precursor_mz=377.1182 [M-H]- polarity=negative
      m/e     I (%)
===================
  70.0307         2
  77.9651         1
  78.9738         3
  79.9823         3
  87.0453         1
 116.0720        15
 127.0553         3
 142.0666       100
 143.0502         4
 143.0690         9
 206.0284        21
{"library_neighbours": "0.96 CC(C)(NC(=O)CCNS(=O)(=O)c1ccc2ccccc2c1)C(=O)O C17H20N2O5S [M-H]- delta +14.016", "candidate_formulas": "C18H22N2O5S (+1.4 ppm), C13H17F3N6O4 (-2.3 ppm), C18H29Cl2O2P (-7.3 ppm), C20H24FO2PS (+9.5 ppm); 131 CHNOPSFCl formulas within 10 ppm", "formula": "C18H22N2O5S", "fragments": "206.0284 C10H8NO2S-; 127.0553 C10H7-; 116.0720 C5H10NO2-; 79.9823 H2NO2S-", "groups": "carboxylic acid, amide, sulfonamide, benzene ring", "smiles": "CC(C)(CNC(=O)CCNS(=O)(=O)c1ccc2ccccc2c1)C(=O)O", "instrument": "Bruker timsTOF Pro 2", "collision_energy": "60 eV", "ccs": "183.9"}
